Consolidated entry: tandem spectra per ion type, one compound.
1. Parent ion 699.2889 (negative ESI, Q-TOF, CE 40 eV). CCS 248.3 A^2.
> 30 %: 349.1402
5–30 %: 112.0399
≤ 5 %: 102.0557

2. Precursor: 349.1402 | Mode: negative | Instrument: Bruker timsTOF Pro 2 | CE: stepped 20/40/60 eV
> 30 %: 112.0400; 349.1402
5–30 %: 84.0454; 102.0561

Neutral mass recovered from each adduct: 350.1481 from 699.2889 as [2M-H]-; 350.1475 from 349.1402 as [M-H]-.
Provide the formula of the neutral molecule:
C17H22N2O6
Major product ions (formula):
from the [2M-H]- precursor, 349.1402 C17H21N2O6-, 112.0399 C5H6NO2-, 102.0557 C4H8NO2-
Q: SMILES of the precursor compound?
COc1cc(OC)cc(N2CC(C(=O)N(C)CCC(=O)O)CC2=O)c1
